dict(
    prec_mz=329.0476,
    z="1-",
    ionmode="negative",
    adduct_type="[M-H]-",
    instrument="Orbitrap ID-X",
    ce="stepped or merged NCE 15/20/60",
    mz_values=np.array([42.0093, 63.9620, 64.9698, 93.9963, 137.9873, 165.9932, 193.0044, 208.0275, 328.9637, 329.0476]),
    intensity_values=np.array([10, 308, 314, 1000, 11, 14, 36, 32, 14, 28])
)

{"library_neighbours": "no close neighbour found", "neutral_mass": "330.0553", "formula": "C12H15ClN4O3S", "smiles": "CNS(=O)(=O)CCn1cc(-c2ccc(OC)cc2Cl)nn1", "name": "2-[4-(2-chloro-4-methoxyphenyl)-1H-1,2,3-triazol-1-yl]-N-methylethane-1-sulfonamide"}
